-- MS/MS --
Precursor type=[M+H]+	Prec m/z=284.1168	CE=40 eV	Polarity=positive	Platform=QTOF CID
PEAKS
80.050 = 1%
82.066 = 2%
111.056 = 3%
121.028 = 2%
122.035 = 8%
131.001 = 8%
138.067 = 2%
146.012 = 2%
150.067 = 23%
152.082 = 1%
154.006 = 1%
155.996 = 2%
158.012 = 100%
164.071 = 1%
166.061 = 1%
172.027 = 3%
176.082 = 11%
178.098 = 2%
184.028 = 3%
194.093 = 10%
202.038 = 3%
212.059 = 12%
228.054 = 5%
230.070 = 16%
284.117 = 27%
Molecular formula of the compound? C13H18ClN3O2. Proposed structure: O=c1[nH]ncc(N2CCC(OCC3CC3)CC2)c1Cl.
